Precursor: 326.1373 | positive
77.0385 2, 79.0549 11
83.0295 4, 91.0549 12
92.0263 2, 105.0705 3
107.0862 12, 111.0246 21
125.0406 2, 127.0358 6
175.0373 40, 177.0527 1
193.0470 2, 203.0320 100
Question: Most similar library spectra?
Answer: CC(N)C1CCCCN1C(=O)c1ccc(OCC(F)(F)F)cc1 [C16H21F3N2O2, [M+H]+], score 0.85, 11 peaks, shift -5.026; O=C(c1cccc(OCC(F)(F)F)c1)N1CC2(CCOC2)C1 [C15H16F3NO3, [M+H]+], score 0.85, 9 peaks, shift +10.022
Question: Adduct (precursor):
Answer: [M+H-H2O]+
Question: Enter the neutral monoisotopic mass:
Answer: 343.1395
Question: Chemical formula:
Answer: C17H20F3NO3
Question: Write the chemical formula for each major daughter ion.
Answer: 203.0320 C9H6F3O2+; 175.0373 C8H6F3O+; 127.0358 C7H5F2+
Question: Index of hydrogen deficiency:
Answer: 7
Question: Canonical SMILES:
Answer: O=C(NCC1(C2(O)CCC2)CC1)c1cccc(OCC(F)(F)F)c1
Question: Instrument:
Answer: Bruker timsTOF Pro 2
Question: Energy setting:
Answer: 40 eV
Question: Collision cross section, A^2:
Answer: 173.8
